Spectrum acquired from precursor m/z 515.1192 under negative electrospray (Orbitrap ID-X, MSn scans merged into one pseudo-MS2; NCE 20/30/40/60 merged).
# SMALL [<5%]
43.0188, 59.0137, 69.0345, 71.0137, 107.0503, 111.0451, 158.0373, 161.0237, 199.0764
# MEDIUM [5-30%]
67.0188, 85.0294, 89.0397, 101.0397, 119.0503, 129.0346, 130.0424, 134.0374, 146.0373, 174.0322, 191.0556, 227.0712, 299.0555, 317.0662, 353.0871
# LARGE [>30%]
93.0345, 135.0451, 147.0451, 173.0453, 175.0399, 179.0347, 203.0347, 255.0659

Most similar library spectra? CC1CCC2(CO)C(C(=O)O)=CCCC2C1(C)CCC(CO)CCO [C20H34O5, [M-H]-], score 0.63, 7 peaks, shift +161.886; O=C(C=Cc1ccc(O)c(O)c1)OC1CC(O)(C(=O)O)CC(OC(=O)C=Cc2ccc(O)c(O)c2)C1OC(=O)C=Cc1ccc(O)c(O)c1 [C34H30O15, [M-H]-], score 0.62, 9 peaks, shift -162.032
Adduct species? [M-H]-
Give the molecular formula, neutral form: C25H24O12
What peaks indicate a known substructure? 191.0556 = quinate; 179.0347 = caffeate
Classification: Organic oxygen compounds / Organooxygen compounds
Origin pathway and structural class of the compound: Shikimates and Phenylpropanoids / Phenylpropanoids (C6-C3) / Cinnamic acids and derivatives
Structure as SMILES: O=C(C=Cc1ccc(O)c(O)c1)OC1C(O)CC(OC(=O)C=Cc2ccc(O)c(O)c2)(C(=O)O)CC1O
Identity: 1,4-Dicaffeoylquinic acid
Family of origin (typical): Asteraceae
